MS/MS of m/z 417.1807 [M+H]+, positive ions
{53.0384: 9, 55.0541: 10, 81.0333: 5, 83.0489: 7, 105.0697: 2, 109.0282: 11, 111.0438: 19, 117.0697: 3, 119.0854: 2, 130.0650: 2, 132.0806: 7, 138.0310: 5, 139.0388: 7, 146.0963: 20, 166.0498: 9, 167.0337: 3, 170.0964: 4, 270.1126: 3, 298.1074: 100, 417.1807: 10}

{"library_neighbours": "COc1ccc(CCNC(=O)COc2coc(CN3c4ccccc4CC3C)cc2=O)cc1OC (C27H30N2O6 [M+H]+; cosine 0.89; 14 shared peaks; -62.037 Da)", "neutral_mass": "416.1736", "candidate_formulas": "C18H34Cl2O6 (+0.4 ppm), C25H24N2O4 (-0.4 ppm), C18H26F6N2S (+3.2 ppm), C14H27ClF2N6O4 (-3.9 ppm); 74 CHNOPSFCl formulas within 5 ppm", "formula": "C25H24N2O4", "groups": "amide, tertiary amine, benzene ring", "smiles": "O=C(COc1coc(CN2CCc3ccccc3C2)cc1=O)N1CCc2ccccc21", "instrument": "Orbitrap ID-X, MSn scans merged into one pseudo-MS2", "collision_energy": "NCE 15/20/40/60 merged"}
